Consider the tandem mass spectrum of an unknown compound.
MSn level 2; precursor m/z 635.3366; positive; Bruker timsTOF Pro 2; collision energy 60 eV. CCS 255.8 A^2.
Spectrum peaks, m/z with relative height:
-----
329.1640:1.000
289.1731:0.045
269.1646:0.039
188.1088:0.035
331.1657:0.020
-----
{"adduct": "[2M+Na]+", "precursor_ion": "C34H46F2N4NaO4+", "fragments": "329.1640 C17H23FN2NaO2+, 269.1646 C17H21N2O+", "formula": "C17H23FN2O2", "rdbe": "7", "groups": "amide; alcohol; aniline nitrogen; benzene ring; piperidine; pyrrolidine", "smiles": "O=C(c1ccc(N2CCCCC2)cc1)N1CC(F)CC1CO", "name": "[(2S,4S)-4-fluoro-1-[4-(piperidin-1-yl)benzoyl]pyrrolidin-2-yl]methanol"}
